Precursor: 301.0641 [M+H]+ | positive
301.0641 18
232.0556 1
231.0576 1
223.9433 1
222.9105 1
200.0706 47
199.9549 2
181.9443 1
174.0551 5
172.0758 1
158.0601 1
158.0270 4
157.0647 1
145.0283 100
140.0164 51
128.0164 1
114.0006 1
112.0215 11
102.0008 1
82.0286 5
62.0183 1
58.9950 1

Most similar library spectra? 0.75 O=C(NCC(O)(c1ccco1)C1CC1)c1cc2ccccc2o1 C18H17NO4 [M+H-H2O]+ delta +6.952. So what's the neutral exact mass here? 300.0569. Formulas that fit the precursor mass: C15H12N2O3S (-0.1 ppm), C13H14FO5P (+1.8 ppm), C18H8F4 (+2.0 ppm), C11H16F3O2PS (+2.5 ppm), C9H18Cl2N4OS (-3.4 ppm); 31 CHNOPSFCl formulas within 5 ppm. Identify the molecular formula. C15H12N2O3S. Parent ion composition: C15H13N2O3S+. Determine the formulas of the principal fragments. 200.0706 C12H10NO2+; 145.0283 C9H5O2+; 140.0164 C6H6NOS+. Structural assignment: C(=O)(c1cc2ccccc2o1)N1CC(Oc2nccs2)C1. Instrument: Orbitrap ID-X. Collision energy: 20% (normalized).
